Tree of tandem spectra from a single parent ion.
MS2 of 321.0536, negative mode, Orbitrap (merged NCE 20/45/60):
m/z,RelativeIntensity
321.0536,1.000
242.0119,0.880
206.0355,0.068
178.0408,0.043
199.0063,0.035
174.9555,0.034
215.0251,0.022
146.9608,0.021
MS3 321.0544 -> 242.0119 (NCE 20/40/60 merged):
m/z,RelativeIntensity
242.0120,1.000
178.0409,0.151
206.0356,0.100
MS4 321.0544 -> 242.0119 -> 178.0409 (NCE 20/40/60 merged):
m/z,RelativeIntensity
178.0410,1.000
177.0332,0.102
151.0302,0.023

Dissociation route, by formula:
C17H10ClN4O- -(C5H5N)-> C12H5ClN3O- -(CHClO)-> C11H4N3-
Adduct	[M-H]-
Formula	C17H11ClN4O
Class	Pyridoindoles
Smiles	O=C(Nc1cc(Cl)cc2c1[nH]c1cnccc12)c1cccnc1
